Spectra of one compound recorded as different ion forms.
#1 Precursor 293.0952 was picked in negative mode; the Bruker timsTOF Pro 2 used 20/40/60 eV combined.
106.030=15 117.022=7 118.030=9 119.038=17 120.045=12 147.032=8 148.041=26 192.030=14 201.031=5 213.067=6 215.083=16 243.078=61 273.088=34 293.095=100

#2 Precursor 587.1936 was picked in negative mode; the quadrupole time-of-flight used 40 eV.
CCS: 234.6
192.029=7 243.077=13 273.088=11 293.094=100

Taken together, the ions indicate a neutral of 294.1025 from 293.0952 as [M-H]-, 294.1004 from 587.1936 as [2M-H]-.
Q: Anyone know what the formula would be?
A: C14H15FN2O4
Q: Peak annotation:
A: from the [2M-H]- precursor, 293.094 C14H14FN2O4-, 273.088 C14H13N2O4-, 243.077 C13H11N2O3-
Q: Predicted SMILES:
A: O=C1COc2ccc(C(=O)N3CC(F)CC3CO)cc2N1
